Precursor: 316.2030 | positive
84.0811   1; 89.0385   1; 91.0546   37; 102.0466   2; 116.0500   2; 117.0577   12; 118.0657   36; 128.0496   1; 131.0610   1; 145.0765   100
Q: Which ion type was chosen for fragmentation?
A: [M+H]+
Q: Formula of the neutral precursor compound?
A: C18H25N3O2
Q: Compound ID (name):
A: 1-(2,6-diethylmorpholin-4-yl)-2-(1-methyl-1H-indazol-3-yl)ethan-1-one
Q: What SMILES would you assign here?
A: CCC1CN(C(=O)Cc2nn(C)c3ccccc23)CC(CC)O1
Q: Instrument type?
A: Bruker timsTOF Pro 2
Q: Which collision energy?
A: 60 eV
